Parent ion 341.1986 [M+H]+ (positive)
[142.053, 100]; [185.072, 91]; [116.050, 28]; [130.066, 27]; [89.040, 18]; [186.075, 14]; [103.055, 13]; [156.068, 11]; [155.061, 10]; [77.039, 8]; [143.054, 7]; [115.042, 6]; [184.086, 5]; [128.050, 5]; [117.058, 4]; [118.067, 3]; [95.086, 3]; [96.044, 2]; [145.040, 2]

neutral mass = 340.1899
formula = C19H24N4O2
smiles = CCC1(CC)CNC(=O)C1NC(=O)c1cc(C)n(-c2ccccc2)n1
name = N-(4,4-diethyl-2-oxopyrrolidin-3-yl)-5-methyl-1-phenyl-1H-pyrazole-3-carboxamide
instrument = Bruker timsTOF Pro 2
collision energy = 60 eV
ccs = 185.4
